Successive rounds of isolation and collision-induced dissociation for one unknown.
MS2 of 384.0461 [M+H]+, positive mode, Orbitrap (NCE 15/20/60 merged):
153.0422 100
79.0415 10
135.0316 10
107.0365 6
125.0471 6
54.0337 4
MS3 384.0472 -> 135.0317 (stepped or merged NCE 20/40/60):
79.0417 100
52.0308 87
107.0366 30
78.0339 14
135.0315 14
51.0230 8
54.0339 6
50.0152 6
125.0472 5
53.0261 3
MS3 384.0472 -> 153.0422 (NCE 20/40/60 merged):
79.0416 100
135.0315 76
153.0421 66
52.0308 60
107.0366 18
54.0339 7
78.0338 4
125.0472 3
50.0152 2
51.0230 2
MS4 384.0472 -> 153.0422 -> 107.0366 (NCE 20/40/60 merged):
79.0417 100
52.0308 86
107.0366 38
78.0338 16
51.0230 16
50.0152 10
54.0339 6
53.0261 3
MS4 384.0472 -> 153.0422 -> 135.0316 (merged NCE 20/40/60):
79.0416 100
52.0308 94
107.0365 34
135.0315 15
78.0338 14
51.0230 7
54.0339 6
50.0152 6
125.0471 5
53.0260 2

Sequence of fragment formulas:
C15H9F7NO3+ -(C8H4F7O)-> C7H5NO2+
C15H9F7NO3+ -(C8H2F7)-> C7H7NO3+ -(CH2O2)-> C6H5NO+
C15H9F7NO3+ -(C8H2F7)-> C7H7NO3+ -(H2O)-> C7H5NO2+
Q: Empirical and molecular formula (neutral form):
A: C15H8F7NO3
Q: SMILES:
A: O=C(O)c1cc(NCc2c(F)c(F)c(C(F)(F)F)c(F)c2F)ccc1O
Q: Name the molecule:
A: Nelonemdaz
